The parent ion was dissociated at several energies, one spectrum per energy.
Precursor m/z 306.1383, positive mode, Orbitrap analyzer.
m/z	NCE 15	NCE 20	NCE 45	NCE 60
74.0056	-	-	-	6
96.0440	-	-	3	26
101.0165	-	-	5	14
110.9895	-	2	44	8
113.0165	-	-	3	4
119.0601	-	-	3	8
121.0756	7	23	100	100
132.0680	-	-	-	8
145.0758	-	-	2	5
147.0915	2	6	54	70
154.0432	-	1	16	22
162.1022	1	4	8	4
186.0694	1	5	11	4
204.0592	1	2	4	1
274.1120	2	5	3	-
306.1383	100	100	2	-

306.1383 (C14H20N5OS+) rules the low-energy spectrum, and 121.0756 (C7H9N2+) rules the high-energy one.
{"adduct": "[M+H]+", "fragments": "186.0694 C7H12N3OS+, 154.0432 C6H8N3S+, 147.0915 C9H11N2+, 121.0756 C7H9N2+, 101.0165 C3H5N2S+", "formula": "C14H19N5OS", "smiles": "c1ccc(N2CCN(c3nc(CCOC)ns3)CC2)nc1"}
